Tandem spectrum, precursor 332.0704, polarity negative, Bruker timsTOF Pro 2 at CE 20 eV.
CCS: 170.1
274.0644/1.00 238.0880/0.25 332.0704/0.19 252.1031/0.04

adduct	[M-H]-
neutral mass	333.0768
formula	C17H16ClNO4
smiles	Cc1cc(Cl)c(C(=O)Nc2cccc(OCC(=O)O)c2)cc1C
